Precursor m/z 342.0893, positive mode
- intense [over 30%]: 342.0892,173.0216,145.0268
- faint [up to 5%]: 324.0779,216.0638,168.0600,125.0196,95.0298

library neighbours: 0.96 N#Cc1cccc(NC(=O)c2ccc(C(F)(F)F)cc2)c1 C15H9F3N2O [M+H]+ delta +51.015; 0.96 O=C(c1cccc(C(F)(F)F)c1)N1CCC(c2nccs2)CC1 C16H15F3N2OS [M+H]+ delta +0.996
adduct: [M+H]+
formula: C15H14F3N3OS
precursor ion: C15H15F3N3OS+
fragments: 173.0216 C8H4F3O+; 145.0268 C7H4F3+
rdbe: 9
smiles: O=C(c1cccc(C(F)(F)F)c1)N1CCN(c2nccs2)CC1
instrument: Bruker timsTOF Pro 2
collision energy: 20/40/60 eV combined
